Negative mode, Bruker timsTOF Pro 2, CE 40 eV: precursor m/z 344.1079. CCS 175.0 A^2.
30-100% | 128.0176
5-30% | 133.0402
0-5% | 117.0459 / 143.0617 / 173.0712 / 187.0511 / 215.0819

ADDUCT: [M-H]-
FORMULA: C17H19N3O3S
FRAGMENTS: 133.0402 C7H5N2O-, 128.0176 C5H6NOS-, 117.0459 C7H5N2-
GROUPS: amide; lactam; benzene ring; thiazole
SMILES: c1cccc2c1N(C(=O)CCn1c(C)c(C)sc1=O)CCC(=O)N2
